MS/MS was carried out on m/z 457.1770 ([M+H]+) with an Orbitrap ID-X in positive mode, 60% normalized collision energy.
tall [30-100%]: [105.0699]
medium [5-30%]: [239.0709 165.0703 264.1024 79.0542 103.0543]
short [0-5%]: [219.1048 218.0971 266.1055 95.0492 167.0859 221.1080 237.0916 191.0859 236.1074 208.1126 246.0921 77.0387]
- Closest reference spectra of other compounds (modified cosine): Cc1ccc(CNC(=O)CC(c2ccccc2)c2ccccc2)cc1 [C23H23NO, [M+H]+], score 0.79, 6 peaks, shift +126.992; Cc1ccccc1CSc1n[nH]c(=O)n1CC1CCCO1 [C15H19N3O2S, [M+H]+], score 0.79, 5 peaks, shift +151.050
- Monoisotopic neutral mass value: 456.1685
- Which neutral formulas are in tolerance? C28H20N6O (-0.3 ppm), C17H30F6N2OS2 (-1.4 ppm), C27H24N2O5 (+2.6 ppm), C16H24N8O8 (-4.4 ppm); 130 CHNOPSFCl formulas within 5 ppm
- Which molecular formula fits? C27H24N2O5
- Precursor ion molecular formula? C27H25N2O5+
- Fragment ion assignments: 264.1024 C17H14NO2+; 165.0703 C13H9+; 105.0699 C8H9+; 103.0543 C8H7+; 79.0542 C6H7+
- Molecule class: Benzenoids > Benzene and substituted derivatives > Biphenyls and derivatives
- Deduced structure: Cc1noc(-c2ccc(-c3ccc(CC(=O)O)cc3)cc2)c1NC(=O)OC(C)c1ccccc1
